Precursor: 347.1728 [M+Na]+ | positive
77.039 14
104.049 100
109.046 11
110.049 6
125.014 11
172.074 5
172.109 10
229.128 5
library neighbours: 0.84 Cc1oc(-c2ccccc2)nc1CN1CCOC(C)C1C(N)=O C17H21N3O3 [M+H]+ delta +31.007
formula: C20H24N2O2
diagnostic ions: 77.039 = phenyl
smiles: CCOC(C(=O)NC1CCN(c2ccccc2)C1)c1ccccc1
instrument: Bruker timsTOF Pro 2
collision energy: 60 eV
ccs: 175.3
